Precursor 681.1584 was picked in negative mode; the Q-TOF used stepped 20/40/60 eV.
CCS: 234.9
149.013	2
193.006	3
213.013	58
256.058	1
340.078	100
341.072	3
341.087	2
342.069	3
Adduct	[2M-H]-
Formula	C16H17ClFNO4
Smiles	O=C(O)CC1CN(C(=O)C2CC2c2c(F)cccc2Cl)CCO1
